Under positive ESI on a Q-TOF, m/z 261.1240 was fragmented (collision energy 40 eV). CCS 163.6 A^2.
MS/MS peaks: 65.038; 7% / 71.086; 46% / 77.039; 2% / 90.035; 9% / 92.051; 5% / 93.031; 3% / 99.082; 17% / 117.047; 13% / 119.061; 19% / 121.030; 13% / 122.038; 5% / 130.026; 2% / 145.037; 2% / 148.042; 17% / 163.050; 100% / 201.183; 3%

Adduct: [M+H]+
Formula: C14H16N2O3
Smiles: CC(C)(C)Cc1nc(-c2cccc(C(=O)O)c2)no1
Name: 3-[5-(2,2-dimethylpropyl)-1,2,4-oxadiazol-3-yl]benzoic acid
